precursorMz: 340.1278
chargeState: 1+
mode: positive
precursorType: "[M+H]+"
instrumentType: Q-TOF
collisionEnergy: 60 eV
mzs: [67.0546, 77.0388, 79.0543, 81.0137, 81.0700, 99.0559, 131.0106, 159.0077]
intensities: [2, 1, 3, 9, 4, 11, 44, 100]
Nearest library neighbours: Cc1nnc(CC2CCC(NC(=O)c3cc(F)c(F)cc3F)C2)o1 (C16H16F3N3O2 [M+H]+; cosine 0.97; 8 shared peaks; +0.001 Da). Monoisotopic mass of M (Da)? 339.1195. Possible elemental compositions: C16H16F3N3O2 (+3.1 ppm), C13H20ClF6N (+4.9 ppm), C13H25NO5S2 (+9.2 ppm); 62 CHNOPSFCl formulas within 10 ppm. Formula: C16H16F3N3O2. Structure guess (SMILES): n1nc(C)oc1CC1CCC(NC(=O)c2ccc(F)c(F)c2F)C1.
